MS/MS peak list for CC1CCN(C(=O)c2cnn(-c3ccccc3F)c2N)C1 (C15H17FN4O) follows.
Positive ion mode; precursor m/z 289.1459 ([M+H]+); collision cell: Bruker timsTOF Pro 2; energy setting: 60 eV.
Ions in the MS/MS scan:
High, >30%: 83.029, 95.029, 102.034, 107.029, 117.045, 122.041, 129.045, 134.041, 137.052, 149.052, 161.051, 162.036 | Mid, 5-30%: 75.023, 84.081, 90.034, 110.040, 114.034, 132.025, 152.062, 159.037
Ion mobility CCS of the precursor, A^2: 167.1
